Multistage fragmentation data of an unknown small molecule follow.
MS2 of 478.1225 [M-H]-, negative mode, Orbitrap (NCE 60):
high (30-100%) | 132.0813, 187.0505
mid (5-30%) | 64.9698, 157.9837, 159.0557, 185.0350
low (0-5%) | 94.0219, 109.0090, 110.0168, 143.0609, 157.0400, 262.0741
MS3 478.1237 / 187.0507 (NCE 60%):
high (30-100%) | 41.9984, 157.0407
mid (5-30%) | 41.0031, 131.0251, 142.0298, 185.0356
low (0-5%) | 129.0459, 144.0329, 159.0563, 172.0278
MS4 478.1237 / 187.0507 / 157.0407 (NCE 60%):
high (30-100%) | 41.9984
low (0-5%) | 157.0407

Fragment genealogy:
C25H21FN3O4S-, minus C15H14FNO2S gives C10H7N2O2-, minus CH2O gives C9H5N2O-
{"formula": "C25H22FN3O4S", "smiles": "CC1Cc2ccccc2N1S(=O)(=O)c1ccc(F)c(C(=O)Nc2ccc3c(c2)CCC(=O)N3)c1"}
